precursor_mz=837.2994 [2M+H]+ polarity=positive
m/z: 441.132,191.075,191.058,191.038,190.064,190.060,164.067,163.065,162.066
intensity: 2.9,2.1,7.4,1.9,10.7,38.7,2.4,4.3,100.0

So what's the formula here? C23H22N4O2S. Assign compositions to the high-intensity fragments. 191.058 C8H7N4O2+; 162.066 C8H8N3O+. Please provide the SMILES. Cc1ccc(Sc2ccc(NC(=O)Cc3c(C)[nH]c4ccnn4c3=O)cc2)c(C)c1. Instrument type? Bruker timsTOF Pro 2. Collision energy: 60 eV.
